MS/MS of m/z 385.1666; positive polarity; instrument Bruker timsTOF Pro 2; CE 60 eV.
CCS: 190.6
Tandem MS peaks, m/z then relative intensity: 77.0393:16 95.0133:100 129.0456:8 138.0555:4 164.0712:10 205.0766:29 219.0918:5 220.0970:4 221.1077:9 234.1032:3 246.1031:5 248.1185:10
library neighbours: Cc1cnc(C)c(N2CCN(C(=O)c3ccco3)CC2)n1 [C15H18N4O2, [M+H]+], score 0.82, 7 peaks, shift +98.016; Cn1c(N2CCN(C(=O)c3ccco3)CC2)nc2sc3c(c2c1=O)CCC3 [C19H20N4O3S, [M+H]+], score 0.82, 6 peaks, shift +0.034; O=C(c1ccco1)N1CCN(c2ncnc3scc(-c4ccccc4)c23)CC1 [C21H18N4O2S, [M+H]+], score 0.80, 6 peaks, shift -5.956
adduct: [M+H]+
formula: C23H20N4O2
precursor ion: C23H21N4O2+
fragments: 248.1185 C16H14N3+, 246.1031 C16H12N3+, 219.0918 C15H11N2+, 205.0766 C14H9N2+, 164.0712 C9H10NO2+, 129.0456 C8H5N2+, 95.0133 C5H3O2+, 77.0393 C6H5+
smiles: O=C(c1ccco1)N1CCN(c2nnc(-c3ccccc3)c3ccccc23)CC1
